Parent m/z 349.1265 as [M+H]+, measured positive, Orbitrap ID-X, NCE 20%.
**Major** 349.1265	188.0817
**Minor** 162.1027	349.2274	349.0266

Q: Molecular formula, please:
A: C17H15F3N4O
Q: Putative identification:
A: N-(1,2-dimethyl-1H-benzimidazol-5-yl)-N'-[3-(trifluoromethyl)phenyl]urea
Q: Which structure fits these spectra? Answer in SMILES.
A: Cc1nc2cc(NC(=O)Nc3cccc(C(F)(F)F)c3)ccc2n1C
